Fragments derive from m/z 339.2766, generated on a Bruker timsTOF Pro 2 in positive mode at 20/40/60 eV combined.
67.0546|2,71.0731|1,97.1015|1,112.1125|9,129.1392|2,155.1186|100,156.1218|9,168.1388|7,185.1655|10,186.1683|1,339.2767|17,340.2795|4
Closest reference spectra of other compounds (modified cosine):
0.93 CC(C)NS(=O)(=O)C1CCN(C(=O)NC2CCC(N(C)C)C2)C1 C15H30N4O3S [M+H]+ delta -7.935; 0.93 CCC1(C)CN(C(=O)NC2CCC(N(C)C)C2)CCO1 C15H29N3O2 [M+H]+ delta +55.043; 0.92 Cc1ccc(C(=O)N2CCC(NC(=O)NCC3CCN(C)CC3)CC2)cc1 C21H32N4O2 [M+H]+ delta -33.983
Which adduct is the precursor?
[M+H]+
Molecular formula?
C18H34N4O2
Looking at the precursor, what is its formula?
C18H35N4O2+
Exercise: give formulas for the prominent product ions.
185.1655 C10H21N2O+; 168.1388 C10H18NO+; 155.1186 C8H15N2O+; 112.1125 C7H14N+
Predicted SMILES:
CN(C)C1CCC(NC(=O)NCCNC(=O)CC2CCCCC2)C1
